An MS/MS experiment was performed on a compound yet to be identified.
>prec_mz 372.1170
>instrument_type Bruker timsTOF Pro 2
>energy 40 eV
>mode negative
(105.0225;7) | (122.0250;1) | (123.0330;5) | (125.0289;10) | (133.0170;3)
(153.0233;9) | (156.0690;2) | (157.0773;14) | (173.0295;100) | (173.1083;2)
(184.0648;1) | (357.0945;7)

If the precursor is [M-H]-, then M = 372.1170 + 1.0073 = 373.1243 Da.
Mass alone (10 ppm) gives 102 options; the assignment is C19H17F2N3O3, error +1.3 ppm, RDBE 12.
Interpretation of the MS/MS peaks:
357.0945 C18H13F2N3O3-, loss of a methyl radical (CH3)
173.0295 C7H5F2NO2-, loss of C12H11N2O
157.0773 C10H9N2-, loss of C9H7F2NO3
153.0233 C7H4FNO2-, loss of C12H12FN2O
Give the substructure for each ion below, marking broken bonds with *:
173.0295 *Nc1ccc(O*)c(OC(F)F)c1
157.0773 *c1nc(-c2ccccc2)[nH]c1C
Structure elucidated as COc1ccc(NC(=O)c2nc(-c3ccccc3)[nH]c2C)cc1OC(F)F; its formula is C19H17F2N3O3.
